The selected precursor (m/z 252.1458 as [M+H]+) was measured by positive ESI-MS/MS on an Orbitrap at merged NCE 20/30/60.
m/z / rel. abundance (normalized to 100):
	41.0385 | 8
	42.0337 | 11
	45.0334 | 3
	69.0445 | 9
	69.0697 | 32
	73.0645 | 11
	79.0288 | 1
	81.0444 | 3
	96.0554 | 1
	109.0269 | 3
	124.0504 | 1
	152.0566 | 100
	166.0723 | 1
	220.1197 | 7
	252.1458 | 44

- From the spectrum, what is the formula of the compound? C11H17N5O2
- Canonical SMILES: COC(C)(C)CCn1cnc2c(nnn2C)c1=O
